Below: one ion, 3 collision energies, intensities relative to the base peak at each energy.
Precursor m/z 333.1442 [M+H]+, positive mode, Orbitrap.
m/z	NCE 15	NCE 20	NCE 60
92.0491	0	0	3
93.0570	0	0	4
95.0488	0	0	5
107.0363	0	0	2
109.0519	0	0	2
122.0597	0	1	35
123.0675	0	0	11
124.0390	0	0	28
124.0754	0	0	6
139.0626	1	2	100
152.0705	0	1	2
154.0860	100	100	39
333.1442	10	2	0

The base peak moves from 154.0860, C8H12NO2+, at the lowest energy to 139.0626, C7H9NO2+, at the highest.
1. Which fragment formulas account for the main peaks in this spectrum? 154.0860 C8H12NO2+; 139.0626 C7H9NO2+; 123.0675 C7H9NO+; 122.0597 C7H8NO+
2. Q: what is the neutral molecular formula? C17H20N2O5
3. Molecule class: Benzenoids > Benzene and substituted derivatives
4. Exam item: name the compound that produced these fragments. 1,3-bis(2,4-dimethoxyphenyl)urea
5. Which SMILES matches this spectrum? COc1ccc(NC(=O)Nc2ccc(OC)cc2OC)c(OC)c1
